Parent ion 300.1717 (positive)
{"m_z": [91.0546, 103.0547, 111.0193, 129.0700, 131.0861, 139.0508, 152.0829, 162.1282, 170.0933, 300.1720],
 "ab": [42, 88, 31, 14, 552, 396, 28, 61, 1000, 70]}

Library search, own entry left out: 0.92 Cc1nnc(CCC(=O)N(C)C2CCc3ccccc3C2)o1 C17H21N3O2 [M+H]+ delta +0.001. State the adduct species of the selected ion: [M+H]+. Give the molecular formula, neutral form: C17H21N3O2. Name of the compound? 5-ethoxy-N-methyl-N-[(1-phenylcyclopropyl)methyl]-1H-pyrazole-3-carboxamide. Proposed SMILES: CCOc1cc(C(=O)N(C)CC2(c3ccccc3)CC2)n[nH]1. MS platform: Bruker timsTOF Pro 2. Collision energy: 20 eV. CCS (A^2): 250.2.
